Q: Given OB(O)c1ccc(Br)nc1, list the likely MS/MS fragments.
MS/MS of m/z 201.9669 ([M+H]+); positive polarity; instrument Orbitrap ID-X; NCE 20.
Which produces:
78.0338;2
183.9567;23
201.9673;100
